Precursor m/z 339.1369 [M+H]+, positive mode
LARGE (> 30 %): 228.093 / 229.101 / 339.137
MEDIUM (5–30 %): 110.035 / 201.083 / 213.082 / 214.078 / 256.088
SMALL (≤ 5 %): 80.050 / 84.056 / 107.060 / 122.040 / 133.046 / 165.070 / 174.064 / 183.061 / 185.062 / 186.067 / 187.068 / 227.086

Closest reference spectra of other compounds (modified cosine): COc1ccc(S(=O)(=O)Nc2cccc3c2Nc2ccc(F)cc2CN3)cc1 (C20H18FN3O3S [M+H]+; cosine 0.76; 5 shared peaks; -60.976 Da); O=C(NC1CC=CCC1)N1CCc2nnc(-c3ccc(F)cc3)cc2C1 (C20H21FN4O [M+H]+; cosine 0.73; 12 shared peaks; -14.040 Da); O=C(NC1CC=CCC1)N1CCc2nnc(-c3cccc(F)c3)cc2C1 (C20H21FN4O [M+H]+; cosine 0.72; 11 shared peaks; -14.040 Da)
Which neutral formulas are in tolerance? C14H24FO6P (+0.5 ppm), C9H17ClF2N10 (+0.6 ppm), C17H15FN6O (+1.4 ppm), C9H19FN8O3S (+3.4 ppm), C9H16F2N8O4 (+10.0 ppm); 68 CHNOPSFCl formulas within 10 ppm
State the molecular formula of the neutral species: C17H15FN6O
Ion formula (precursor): C17H16FN6O+
Major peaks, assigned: 256.088 C14H11FN3O+, 228.093 C13H11FN3+, 214.078 C12H9FN3+, 213.082 C13H10FN2+, 201.083 C12H10FN2+, 110.035 C4H4N3O+
Ring/double-bond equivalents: 13
Structure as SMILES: Cn1cnc(C(=O)N2CCc3nnc(-c4ccc(F)cc4)cc3C2)n1
Instrument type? Bruker timsTOF Pro 2
Collision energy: 20/40/60 eV combined
CCS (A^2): 183.7
